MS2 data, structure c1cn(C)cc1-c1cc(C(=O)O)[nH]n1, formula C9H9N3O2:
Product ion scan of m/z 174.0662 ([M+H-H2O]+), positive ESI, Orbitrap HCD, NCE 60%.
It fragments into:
42.0336 0.28, 51.0226 0.83, 65.0382 1.00, 78.0333 0.35, 90.0459 0.24, 91.0538 0.42, 92.0490 0.42, 94.0646 0.39, 117.0568 0.47, 118.0521 0.19, 118.0647 0.24, 119.0599 0.74
